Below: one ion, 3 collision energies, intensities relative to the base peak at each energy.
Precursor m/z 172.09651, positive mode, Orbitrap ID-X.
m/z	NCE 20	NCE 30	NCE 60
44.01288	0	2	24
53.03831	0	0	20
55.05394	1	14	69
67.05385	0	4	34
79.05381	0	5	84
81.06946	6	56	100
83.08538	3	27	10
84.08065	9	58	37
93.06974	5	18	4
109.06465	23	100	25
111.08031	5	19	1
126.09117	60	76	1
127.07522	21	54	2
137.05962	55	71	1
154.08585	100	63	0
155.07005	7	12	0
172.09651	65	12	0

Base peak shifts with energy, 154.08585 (C8H12NO2+) first, then 81.06946 (C6H9+) at the top of the ramp.
- Anyone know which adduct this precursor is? [M+H]+
- Exercise: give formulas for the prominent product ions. 155.07005 C8H11O3+; 154.08585 C8H12NO2+; 137.05962 C8H9O2+; 127.07522 C7H11O2+; 126.09117 C7H12NO+; 111.08031 C7H11O+; 109.06465 C7H9O+; 93.06974 C7H9+
- Give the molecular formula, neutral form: C8H13NO3
- Putative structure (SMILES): CC1(CCC(=O)O)CCC(=O)N1
